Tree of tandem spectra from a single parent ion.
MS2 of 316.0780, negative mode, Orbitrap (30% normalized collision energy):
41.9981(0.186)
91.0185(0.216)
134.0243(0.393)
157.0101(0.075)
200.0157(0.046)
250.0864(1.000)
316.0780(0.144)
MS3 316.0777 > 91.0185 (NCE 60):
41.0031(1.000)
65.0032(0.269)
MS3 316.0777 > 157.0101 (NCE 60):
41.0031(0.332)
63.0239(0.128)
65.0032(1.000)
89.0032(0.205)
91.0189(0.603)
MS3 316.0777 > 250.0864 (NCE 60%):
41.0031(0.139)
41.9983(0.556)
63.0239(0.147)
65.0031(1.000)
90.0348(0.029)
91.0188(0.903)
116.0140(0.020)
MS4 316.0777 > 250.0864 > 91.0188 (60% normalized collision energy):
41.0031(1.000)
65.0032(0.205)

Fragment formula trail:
C17H12F2NO3- -(C11H9F2NO2)-> C6H3O-
C17H12F2NO3- -(C10H9NO)-> C7H3F2O2-
C17H12F2NO3- -(CF2O)-> C16H12NO2- -(C10H9NO)-> C6H3O-
- Precursor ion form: [M-H]-
- Provide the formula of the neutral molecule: C17H13F2NO3
- Structure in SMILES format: O=C(NC1Cc2ccccc2C1)c1ccc2c(c1)OC(F)(F)O2
